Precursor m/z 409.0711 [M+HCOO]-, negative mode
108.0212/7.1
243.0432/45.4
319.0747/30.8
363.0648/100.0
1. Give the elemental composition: C19H13ClN4O2
2. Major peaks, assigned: 363.0648 C19H12ClN4O2-; 319.0747 C18H12ClN4-
3. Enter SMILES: O=C(O)c1cccc(Nc2c(-c3cccc(Cl)c3)nc3cnccn23)c1
4. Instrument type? Orbitrap ID-X
5. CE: merged NCE 20/30/60
